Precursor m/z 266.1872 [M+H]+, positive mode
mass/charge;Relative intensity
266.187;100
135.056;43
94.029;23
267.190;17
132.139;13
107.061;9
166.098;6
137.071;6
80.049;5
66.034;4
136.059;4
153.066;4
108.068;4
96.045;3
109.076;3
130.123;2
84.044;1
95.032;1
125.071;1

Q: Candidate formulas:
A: C7H23N9S (+0.8 ppm), C11H24FN3O3 (-0.9 ppm), C14H23N3O2 (+3.4 ppm); 8 CHNOPSFCl formulas within 10 ppm
Q: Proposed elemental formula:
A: C14H23N3O2
Q: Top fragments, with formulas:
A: 135.056 C7H7N2O+, 132.139 C7H18NO+, 107.061 C6H7N2+
Q: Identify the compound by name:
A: N-(1-hydroxy-3,3-dimethylbutan-2-yl)-N,2,4-trimethylpyrimidine-5-carboxamide
Q: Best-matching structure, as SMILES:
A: Cc1ncc(C(=O)N(C)C(CO)C(C)(C)C)c(C)n1
Q: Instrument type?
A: Bruker timsTOF Pro 2
Q: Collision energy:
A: stepped 20/40/60 eV
Q: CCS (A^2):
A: 163.5
